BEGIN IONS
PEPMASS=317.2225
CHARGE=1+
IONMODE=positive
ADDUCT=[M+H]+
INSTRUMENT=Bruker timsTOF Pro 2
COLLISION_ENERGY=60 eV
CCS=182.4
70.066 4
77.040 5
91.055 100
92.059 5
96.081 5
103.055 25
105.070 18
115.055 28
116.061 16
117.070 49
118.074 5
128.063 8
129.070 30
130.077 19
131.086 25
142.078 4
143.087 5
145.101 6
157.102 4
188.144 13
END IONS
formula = C19H28N2O2
groups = amide, tertiary amine, benzene ring, morpholine
smiles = O=C(CCN1CCCC(c2ccccc2)CC1)N1CCOCC1
